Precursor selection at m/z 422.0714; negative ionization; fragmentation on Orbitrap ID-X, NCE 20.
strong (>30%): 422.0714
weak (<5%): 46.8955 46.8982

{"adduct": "[M-H]-", "neutral_mass": "423.0786", "candidate_formulas": "C22H15ClFN3O3 (+0.2 ppm), C22H17NO6S (+2.4 ppm), C10H18ClF3N7O4P (-2.8 ppm); 121 CHNOPSFCl formulas within 5 ppm", "formula": "C22H15ClFN3O3"}
